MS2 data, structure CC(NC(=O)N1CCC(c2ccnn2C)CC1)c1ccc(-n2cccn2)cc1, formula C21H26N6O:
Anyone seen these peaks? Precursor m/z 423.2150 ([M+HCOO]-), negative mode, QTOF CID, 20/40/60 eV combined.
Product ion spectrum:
**over 30%** 377.2091 311.1385
**5 to 30%** 311.1272 240.0670 220.0834 142.0667
**up to 5%** 355.1336 311.1465
CCS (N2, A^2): 225.9
